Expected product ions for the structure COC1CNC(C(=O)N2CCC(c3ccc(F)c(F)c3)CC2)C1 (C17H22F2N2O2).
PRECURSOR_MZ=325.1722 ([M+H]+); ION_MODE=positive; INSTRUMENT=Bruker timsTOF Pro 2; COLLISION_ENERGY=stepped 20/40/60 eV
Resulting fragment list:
325.1727   88, 198.1098   100, 127.0361   2, 100.0766   69, 68.0511   12
CCS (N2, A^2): 178.3
